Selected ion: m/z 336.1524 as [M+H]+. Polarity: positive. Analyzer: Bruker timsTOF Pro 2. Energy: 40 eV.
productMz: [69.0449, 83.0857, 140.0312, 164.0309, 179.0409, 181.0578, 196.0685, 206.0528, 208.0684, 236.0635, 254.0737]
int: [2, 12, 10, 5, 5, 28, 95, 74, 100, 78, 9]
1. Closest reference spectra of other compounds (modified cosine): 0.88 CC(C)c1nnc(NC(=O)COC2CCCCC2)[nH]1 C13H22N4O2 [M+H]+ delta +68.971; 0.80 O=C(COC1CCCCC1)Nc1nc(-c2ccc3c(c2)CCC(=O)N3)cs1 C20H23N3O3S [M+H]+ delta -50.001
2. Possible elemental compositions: C17H19F2N3O2 (+1.8 ppm), C9H24ClF2N7S (-5.7 ppm), C12H25F3NO4P (-6.6 ppm); 45 CHNOPSFCl formulas within 10 ppm
3. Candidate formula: C17H19F2N3O2
4. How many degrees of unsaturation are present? 9
5. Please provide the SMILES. O=C(COC1CCCCC1)Nc1cc(-c2c(F)cccc2F)[nH]n1
